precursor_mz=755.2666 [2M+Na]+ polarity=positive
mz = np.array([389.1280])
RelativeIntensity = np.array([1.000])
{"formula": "C21H19FN2O3", "instrument": "Bruker timsTOF Pro 2", "collision_energy": "stepped 20/40/60 eV", "ccs": "278.2"}
